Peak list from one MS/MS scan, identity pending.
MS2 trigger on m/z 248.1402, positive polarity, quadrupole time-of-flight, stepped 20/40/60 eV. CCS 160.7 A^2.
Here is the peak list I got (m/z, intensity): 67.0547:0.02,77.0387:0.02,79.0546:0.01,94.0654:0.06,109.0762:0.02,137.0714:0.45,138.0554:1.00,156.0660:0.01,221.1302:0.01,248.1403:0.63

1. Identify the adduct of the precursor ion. [M+H]+
2. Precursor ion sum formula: C13H18N3O2+
3. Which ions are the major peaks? 138.0554 C7H8NO2+; 137.0714 C7H9N2O+; 94.0654 C6H8N+
4. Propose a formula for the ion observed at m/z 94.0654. C6H8N+
5. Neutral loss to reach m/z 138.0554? C6H10N2
6. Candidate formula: C13H17N3O2
7. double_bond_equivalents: 7
8. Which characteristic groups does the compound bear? amide; nitrile; pyrrolidine
9. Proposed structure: CC(C)c1cc(C(=O)N2CCC(C)(C#N)C2)no1
10. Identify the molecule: 3-methyl-1-[5-(propan-2-yl)-1,2-oxazole-3-carbonyl]pyrrolidine-3-carbonitrile
